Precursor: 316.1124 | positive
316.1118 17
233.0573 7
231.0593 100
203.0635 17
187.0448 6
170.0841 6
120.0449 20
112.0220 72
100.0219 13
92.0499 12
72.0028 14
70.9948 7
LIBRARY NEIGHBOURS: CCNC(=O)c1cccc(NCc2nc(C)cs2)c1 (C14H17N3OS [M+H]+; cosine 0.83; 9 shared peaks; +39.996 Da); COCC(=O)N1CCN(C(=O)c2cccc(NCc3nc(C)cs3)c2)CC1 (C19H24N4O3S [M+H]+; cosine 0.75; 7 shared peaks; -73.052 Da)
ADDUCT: [M+H-CH3OH]+
FORMULA: C17H21N3O3S
FRAGMENTS: 231.0593 C12H11N2OS+, 203.0635 C11H11N2S+, 120.0449 C7H6NO+, 112.0220 C5H6NS+, 100.0219 C4H6NS+
SMILES: COC1CN(C(=O)c2cccc(NCc3nc(C)cs3)c2)CCO1
NAME: 3-(2-methoxymorpholine-4-carbonyl)-N-[(4-methyl-1,3-thiazol-2-yl)methyl]aniline
INSTRUMENT: Bruker timsTOF Pro 2
COLLISION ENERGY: stepped 20/40/60 eV
CCS: 169.7
